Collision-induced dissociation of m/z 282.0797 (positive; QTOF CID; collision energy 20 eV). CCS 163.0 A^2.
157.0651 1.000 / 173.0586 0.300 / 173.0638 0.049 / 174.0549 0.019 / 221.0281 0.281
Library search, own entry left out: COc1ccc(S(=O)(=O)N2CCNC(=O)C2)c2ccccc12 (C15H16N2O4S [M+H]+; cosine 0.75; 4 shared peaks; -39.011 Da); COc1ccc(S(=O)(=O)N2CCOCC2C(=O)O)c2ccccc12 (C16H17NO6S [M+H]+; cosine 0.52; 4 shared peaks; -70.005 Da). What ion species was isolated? [M+H]+. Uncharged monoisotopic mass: 281.0722. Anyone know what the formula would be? C13H15NO4S. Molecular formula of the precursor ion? C13H16NO4S+. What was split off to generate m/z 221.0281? C2H7NO. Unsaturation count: 7. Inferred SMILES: COc1ccc2cc(S(=O)(=O)NCCO)ccc2c1.
